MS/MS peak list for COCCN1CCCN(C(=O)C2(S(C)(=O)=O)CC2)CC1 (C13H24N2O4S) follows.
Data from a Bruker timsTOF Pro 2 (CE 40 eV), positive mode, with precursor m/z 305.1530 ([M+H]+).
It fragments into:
147.011 999 C5H7O3S+, 230.085 119 C10H16NO3S+, 204.069 116 C8H14NO3S+, 216.069 108 C9H14NO3S+, 273.127 80 C12H21N2O3S+, 176.038 79 C6H10NO3S+, 190.054 67 C7H12NO3S+, 82.066 58 C5H8N+, 84.081 57 C5H10N+, 146.028 55 C5H8NO2S+, 114.092 54 C6H12NO+, 116.108 45 C6H14NO+, 136.076 44 C8H10NO+, 305.153 38 C13H25N2O4S+, 137.084 25 C8H11NO+, 85.029 24
CCS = 164.1
